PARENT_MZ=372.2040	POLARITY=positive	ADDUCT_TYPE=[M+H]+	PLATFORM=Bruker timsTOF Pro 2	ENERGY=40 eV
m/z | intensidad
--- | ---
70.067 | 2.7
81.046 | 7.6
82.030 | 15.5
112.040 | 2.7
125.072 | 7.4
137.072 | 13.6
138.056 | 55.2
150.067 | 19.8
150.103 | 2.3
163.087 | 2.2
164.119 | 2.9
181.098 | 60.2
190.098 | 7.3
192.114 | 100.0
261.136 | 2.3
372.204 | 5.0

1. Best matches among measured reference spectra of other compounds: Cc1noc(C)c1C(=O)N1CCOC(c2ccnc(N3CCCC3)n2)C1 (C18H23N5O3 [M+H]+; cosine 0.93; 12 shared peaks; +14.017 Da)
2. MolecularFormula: C19H25N5O3
3. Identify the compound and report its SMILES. CCc1onc(C)c1C(=O)N1CCOC(c2ccnc(N3CCCC3)n2)C1
4. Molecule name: 4-(5-ethyl-3-methyl-1,2-oxazole-4-carbonyl)-2-[2-(pyrrolidin-1-yl)pyrimidin-4-yl]morpholine
